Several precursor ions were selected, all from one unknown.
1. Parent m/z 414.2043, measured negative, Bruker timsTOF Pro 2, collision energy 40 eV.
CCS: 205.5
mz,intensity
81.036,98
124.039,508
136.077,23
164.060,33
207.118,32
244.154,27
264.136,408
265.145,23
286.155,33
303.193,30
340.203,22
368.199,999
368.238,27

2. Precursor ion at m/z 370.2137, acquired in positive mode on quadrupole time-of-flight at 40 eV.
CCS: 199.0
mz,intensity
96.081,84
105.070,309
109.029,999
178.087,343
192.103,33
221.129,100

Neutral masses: 369.2061 from 414.2043 as [M+HCOO]-; 369.2064 from 370.2137 as [M+H]+.
formula: C21H27N3O3
fragments: from the [M+H]+ precursor, 221.129 C12H17N2O2+, 178.087 C10H12NO2+, 109.029 C6H5O2+, 105.070 C8H9+, 96.081 C6H10N+
smiles: Cc1ccccc1CNC(=O)CN1CCC(NC(=O)c2ccoc2C)CC1
